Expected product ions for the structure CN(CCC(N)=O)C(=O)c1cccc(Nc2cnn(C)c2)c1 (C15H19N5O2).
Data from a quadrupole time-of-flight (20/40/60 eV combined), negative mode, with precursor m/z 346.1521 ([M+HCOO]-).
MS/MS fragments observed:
(300.147, 100), (282.137, 2), (229.110, 29), (172.088, 13)
